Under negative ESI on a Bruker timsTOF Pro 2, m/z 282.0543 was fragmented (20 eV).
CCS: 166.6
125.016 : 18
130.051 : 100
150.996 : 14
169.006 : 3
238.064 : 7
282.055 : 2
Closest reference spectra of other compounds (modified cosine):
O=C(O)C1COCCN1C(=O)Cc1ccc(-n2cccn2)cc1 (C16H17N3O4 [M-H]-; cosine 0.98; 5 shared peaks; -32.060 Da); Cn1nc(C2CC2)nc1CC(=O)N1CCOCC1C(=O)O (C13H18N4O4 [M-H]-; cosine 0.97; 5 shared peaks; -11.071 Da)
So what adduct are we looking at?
[M-H]-
Neutral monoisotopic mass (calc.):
283.0611
Q: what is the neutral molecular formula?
C13H14ClNO4
Structure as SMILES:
c1(Cl)cccc(CC(=O)N2CCOCC2C(=O)O)c1
